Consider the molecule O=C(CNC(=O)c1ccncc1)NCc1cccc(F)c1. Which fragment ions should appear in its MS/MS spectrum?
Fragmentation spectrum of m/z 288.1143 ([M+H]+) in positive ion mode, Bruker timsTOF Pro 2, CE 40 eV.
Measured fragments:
79.0418 34 C5H5N+
107.0370 16 C6H5NO+
107.0606 2 C6H7N2+
135.0560 100
161.0588 3
